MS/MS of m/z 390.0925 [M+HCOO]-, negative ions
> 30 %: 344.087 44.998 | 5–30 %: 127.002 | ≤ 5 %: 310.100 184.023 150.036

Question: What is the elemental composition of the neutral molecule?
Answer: C17H16FN3O2S
Question: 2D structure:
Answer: Cn1nccc1-c1ccc(CNC(=O)CSc2ccc(F)cc2)o1
Question: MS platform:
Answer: Orbitrap ID-X
Question: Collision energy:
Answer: NCE 15
